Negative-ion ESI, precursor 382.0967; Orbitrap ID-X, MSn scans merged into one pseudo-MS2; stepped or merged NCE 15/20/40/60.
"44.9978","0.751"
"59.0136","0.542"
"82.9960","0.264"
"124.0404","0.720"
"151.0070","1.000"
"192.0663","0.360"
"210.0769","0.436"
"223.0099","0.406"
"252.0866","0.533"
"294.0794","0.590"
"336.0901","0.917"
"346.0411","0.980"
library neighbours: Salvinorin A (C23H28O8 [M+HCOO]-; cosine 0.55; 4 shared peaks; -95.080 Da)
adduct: [M+HCOO]-
neutral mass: 337.0984
formula: C16H19NO5S
fragments: 336.0901 C16H18NO5S-, 294.0794 C14H16NO4S-, 124.0404 C6H6NO2-, 59.0136 C2H3O2-, 44.9978 CHO2-
neutral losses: CH2O2 (formic acid from the adduct) to 336.0901
diagnostic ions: 59.0136 = acetate or sugar cross-ring ion
smiles: C(=O)(NCC(O)(c1ccco1)c1cccs1)C(C)(C)OC(C)=O
